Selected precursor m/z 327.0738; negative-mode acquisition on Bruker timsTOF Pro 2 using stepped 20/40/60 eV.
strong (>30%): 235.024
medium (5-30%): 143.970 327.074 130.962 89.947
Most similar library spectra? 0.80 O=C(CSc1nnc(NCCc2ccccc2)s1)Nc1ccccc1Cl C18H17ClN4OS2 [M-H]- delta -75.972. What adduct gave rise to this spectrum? [M-H]-. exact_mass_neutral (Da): 328.0816. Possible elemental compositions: C11H17FO10 (+1.5 ppm), C16H16N4S2 (-1.7 ppm), C14H16O9 (+5.0 ppm), C9H14F2N4O7 (-6.0 ppm), C9H10F2N10S (+9.8 ppm); 83 CHNOPSFCl formulas within 10 ppm. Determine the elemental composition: C16H16N4S2. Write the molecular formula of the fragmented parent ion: C16H15N4S2-. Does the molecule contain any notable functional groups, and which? thioether, benzene ring, pyridine. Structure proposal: c1(SCc2ccccn2)nnc(NCCc2ccccc2)s1.
